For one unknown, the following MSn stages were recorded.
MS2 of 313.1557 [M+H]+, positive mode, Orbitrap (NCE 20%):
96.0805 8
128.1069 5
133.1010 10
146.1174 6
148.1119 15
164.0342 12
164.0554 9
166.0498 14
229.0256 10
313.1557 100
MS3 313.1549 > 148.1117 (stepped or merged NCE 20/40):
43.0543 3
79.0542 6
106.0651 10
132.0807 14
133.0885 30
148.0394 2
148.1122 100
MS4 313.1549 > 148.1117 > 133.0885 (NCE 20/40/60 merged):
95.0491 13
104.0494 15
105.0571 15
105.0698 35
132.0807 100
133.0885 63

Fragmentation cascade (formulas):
C18H21N2O3+ -(C8H7NO3)-> C10H14N+ -(CH3)-> C9H11N+
Q: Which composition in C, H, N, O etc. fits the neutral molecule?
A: C18H20N2O3
Q: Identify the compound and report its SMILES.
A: Cc1ncc(C(=O)O)cc1C(=O)NCc1ccc(C(C)C)cc1
